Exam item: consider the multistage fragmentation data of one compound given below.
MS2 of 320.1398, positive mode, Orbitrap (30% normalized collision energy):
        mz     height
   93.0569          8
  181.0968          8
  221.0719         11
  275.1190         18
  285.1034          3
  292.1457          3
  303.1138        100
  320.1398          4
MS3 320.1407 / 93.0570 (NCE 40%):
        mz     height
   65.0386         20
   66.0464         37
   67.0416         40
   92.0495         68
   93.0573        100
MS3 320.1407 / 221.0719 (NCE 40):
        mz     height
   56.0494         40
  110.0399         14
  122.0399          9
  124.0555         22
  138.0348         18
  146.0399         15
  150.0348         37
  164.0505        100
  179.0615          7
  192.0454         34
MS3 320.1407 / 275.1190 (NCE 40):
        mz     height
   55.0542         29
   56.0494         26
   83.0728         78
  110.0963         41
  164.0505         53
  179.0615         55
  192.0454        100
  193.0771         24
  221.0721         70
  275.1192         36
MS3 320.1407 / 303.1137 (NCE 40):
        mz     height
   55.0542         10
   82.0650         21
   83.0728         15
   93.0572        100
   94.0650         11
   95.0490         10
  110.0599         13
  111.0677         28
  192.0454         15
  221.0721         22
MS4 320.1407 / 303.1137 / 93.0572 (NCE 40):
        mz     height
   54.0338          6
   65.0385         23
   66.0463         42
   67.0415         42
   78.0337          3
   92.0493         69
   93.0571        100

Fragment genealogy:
C16H19FN3O3+, minus C10H12FN2O3 gives C6H7N+
C16H19FN3O3+, minus C5H9NO gives C11H10FN2O2+
C16H19FN3O3+, minus CH3NO gives C15H16FN2O2+
C16H19FN3O3+, minus H3N gives C16H16FN2O3+, minus C10H9FNO3 gives C6H7N+
Determine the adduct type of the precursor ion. [M+H]+
Proposed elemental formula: C16H18FN3O3
Deduced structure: NC(=O)C1CCN(C2CC(=O)N(c3cccc(F)c3)C2=O)CC1
